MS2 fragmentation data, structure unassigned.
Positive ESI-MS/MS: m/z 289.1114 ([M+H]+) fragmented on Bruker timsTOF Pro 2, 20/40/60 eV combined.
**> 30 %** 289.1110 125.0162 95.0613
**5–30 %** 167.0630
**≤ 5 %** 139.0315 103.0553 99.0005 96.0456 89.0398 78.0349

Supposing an [M+H]+ ion, M works out to 289.1114 - 1.0073 = 288.1041 Da.
36 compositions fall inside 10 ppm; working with C16H17ClN2O (+4.1 ppm; RDBE 9).
Fragment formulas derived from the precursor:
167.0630 C10H12Cl+, loss of C6H6N2O
125.0162 C7H6Cl+, loss of C9H12N2O; chlorobenzyl
96.0456 C5H6NO+, loss of C11H12ClN
95.0613 C5H7N2+, loss of C11H11ClO
78.0349 C5H4N+, loss of C11H14ClNO
Spectrum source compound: CC(C)C(C(=O)Nc1ccncc1)c1ccc(Cl)cc1, C16H17ClN2O.
Similar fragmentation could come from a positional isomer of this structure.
